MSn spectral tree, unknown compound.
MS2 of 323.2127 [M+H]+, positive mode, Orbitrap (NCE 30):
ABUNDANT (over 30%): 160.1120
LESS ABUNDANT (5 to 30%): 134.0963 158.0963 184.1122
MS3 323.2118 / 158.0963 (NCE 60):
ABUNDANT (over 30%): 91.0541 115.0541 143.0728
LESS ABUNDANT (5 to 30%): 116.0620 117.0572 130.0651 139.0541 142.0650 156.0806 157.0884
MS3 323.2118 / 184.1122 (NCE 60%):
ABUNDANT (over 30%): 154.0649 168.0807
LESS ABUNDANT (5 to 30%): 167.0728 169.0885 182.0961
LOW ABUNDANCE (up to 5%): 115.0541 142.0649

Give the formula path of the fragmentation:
C21H27N2O+, minus C10H15NO gives C11H12N+
C21H27N2O+, minus C8H13NO gives C13H14N+
FORMULA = C21H26N2O
SMILES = Cc1ccc(NCC(O)Cn2c(C)c(C)c3ccccc32)cc1C
